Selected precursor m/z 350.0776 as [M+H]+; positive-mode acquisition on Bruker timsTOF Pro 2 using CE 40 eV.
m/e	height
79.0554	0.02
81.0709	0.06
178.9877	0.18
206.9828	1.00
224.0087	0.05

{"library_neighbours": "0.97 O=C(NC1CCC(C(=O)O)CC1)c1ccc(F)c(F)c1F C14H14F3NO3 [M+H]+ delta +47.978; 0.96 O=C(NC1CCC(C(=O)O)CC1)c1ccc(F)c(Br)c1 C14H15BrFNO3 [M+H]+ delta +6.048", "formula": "C15H15ClF3NO3", "fragments": "206.9828 C8H3ClF3O+; 178.9877 C7H3ClF3+; 81.0709 C6H9+", "groups": "carboxylic acid, amide, benzene ring, trifluoromethyl, aryl chloride", "smiles": "O=C(NC1CCC(C(=O)O)CC1)c1cc(Cl)cc(C(F)(F)F)c1"}
